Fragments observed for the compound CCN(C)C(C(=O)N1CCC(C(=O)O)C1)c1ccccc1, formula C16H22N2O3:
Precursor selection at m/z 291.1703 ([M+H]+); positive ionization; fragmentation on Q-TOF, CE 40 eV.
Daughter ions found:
91.0550 | 45 (C7H7+); 120.0813 | 137 (C8H10N+); 148.1126 | 1000 (C10H14N+); 204.1025 | 419 (C12H14NO2+)
